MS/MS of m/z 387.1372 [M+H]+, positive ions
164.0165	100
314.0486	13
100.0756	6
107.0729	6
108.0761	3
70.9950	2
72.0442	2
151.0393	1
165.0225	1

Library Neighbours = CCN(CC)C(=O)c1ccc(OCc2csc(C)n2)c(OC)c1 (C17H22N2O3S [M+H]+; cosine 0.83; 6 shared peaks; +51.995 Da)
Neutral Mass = 386.1300
Formula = C20H22N2O4S
Fragments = 314.0486 C16H12NO4S+; 164.0165 C8H6NOS+; 100.0756 C5H10NO+
Smiles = CCN(CC)C(=O)c1ccc(OCc2csc(-c3ccco3)n2)c(OC)c1
Instrument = Orbitrap ID-X
Collision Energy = 30% (normalized)
